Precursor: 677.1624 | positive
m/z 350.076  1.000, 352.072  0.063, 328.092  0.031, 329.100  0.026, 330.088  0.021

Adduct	[2M+Na]+
Formula	C11H16F3N3O3S
Fragments	350.076 C11H16F3N3NaO3S+
Rdbe	4
Instrument	Bruker timsTOF Pro 2
Collision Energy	40 eV
Ccs	241.2
